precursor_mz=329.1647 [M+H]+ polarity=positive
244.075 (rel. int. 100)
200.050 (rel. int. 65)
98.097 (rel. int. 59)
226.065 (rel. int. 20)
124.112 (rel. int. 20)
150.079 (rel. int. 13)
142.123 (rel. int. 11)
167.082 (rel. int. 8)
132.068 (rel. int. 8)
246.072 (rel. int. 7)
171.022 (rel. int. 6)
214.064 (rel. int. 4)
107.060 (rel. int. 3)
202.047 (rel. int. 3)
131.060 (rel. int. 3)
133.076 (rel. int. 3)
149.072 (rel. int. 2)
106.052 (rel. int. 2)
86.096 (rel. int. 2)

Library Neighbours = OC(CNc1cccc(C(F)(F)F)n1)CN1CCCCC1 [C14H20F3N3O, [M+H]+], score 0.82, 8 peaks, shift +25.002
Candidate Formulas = C14H24N4O3S (+1.6 ppm), C15H25N2O4P (+6.8 ppm), C10H26ClN6O2P (+9.4 ppm), C18H26ClFO2 (-9.5 ppm); 43 CHNOPSFCl formulas within 10 ppm
Formula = C14H24N4O3S
Fragments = 244.075 C9H14N3O3S+, 226.065 C9H12N3O2S+, 200.050 C7H10N3O2S+, 150.079 C8H10N2O+, 142.123 C8H16NO+, 132.068 C8H8N2+, 124.112 C8H14N+, 98.097 C6H12N+
Smiles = CNS(=O)(=O)c1ccc(NCC(O)CN2CCCCC2)nc1
Name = 6-{[2-hydroxy-3-(piperidin-1-yl)propyl]amino}-N-methylpyridine-3-sulfonamide
Instrument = Bruker timsTOF Pro 2
Collision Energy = 40 eV
Ccs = 178.5
